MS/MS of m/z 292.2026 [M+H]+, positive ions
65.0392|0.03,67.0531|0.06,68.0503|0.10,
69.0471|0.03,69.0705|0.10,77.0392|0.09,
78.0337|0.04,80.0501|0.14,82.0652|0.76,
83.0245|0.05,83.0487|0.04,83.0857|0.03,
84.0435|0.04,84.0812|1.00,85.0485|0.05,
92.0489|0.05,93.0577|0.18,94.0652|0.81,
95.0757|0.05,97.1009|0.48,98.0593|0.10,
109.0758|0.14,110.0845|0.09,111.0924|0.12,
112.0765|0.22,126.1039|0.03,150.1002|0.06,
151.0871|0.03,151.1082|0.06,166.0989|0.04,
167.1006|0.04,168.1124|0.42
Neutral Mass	291.1947
Formula	C16H25N3O2
Smiles	Cc1noc(C2CCN(C(=O)C3CCCC(C)C3)CC2)n1
Instrument	Bruker timsTOF Pro 2
Collision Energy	60 eV
Ccs	174.6
